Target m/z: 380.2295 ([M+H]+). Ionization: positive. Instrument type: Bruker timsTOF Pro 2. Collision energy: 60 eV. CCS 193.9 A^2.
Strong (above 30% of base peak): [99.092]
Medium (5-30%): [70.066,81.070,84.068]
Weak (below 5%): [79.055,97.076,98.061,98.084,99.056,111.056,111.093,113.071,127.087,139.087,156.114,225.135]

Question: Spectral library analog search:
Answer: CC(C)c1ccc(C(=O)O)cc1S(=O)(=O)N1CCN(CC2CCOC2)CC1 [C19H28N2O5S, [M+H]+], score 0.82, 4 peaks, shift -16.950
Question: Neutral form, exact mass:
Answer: 379.2220
Question: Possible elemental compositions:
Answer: C18H29N5O4 (+0.7 ppm), C13H30ClN9O2 (+3.0 ppm), C17H33NO8 (+4.2 ppm), C17H32F2N3O2P (+5.8 ppm); 32 CHNOPSFCl formulas within 10 ppm
Question: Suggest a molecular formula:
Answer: C18H29N5O4
Question: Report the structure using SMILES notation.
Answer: Cc1cc(NC(=O)CN2CCN(C(=O)CNC(=O)CCC(C)C)CC2)no1
